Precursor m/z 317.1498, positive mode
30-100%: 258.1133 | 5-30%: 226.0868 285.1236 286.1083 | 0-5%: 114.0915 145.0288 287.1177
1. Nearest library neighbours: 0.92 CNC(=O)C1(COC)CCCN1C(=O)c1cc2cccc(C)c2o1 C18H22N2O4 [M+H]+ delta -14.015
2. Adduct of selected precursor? [M+H]+
3. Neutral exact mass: 316.1423
4. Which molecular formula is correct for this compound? C17H20N2O4
5. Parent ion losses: CH5N (methylamine) to 286.1083, CH4O (methanol) to 285.1236
6. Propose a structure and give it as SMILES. CNC(=O)C1(COC)CCCN1C(=O)c1cc2ccccc2o1
7. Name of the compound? 1-(1-benzofuran-2-carbonyl)-2-(methoxymethyl)-N-methylpyrrolidine-2-carboxamide
8. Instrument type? Bruker timsTOF Pro 2
9. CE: 20 eV
10. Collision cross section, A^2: 172.6
